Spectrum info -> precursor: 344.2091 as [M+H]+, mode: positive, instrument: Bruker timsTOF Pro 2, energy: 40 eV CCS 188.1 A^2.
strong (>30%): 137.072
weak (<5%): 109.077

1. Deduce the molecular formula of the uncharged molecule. C18H25N5O2
2. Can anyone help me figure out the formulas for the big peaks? 137.072 C7H9N2O+; 109.077 C6H9N2+
3. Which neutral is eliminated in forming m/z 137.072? C11H17N3O
4. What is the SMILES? CCc1nn(C)cc1C(=O)N1CCC2CCC21c1nnc(C(C)C)o1
